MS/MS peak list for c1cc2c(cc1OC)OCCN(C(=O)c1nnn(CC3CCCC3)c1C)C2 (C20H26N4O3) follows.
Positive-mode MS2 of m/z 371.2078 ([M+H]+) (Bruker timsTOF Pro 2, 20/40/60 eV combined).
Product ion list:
m/z                   Relative intensity
-------------------------------------------
81.070                4
82.029                3
83.086                9
98.060                3
110.060               6
125.072               18
136.113               11
139.087               3
153.078               4
207.150               3
235.156               100
371.209               11
Collision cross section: 189.3
